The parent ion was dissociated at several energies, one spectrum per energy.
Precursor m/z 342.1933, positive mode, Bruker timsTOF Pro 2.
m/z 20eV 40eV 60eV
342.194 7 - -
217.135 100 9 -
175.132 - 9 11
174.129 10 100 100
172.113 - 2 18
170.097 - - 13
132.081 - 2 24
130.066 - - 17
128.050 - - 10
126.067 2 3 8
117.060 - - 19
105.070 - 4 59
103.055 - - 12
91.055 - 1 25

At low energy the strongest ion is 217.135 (C13H17N2O+), but at high energy 174.129 (C12H16N+) outgrows it.
adduct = [M+H]+
formula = C18H23N5O2
smiles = Cn1ccnc(NC(=O)NC(CN2CCCC2)c2ccccc2)c1=O
